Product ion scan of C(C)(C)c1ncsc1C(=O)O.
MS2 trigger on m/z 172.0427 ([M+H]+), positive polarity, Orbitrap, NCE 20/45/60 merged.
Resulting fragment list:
strong (>30%): 172.043 [C7H10NO2S+]
medium (5-30%): 99.026 112.021 [C5H6NS+] 113.029 [C5H7NS+] 128.053 [C6H10NS+] 156.011 [C6H6NO2S+] 157.019 [C6H7NO2S+]
weak (<5%): 58.995 62.006 65.039 83.049 84.998 [C3H3NS+] 86.006 [C3H4NS+] 138.001 [C6H4NOS+]
